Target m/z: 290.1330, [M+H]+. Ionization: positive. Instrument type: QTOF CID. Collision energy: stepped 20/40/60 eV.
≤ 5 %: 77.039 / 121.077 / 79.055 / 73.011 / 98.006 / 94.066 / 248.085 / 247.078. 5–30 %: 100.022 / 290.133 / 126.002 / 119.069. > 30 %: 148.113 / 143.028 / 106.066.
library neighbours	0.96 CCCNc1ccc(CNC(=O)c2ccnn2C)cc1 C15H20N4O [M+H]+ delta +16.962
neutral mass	289.1249
formula	C15H19N3OS
smiles	C(C)CNc1ccc(CNC(=O)c2scnc2C)cc1
name	4-methyl-N-{[4-(propylamino)phenyl]methyl}-1,3-thiazole-5-carboxamide
